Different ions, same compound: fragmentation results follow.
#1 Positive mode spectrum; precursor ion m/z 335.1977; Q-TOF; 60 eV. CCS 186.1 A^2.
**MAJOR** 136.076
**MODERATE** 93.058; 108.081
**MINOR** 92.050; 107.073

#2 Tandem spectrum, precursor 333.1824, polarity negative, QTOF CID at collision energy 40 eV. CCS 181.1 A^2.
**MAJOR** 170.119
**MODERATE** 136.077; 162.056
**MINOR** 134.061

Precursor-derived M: 334.1904 from 335.1977 as [M+H]+, 334.1897 from 333.1824 as [M-H]-.
FORMULA: C18H26N2O4
FRAGMENTS: from the [M+H]+ precursor, 136.076 C8H10NO+, 108.081 C7H10N+, 93.058 C6H7N+
SMILES: Cc1cc(C)c(CC(=O)NC(C(=O)O)C2CCCCCC2)c(=O)[nH]1
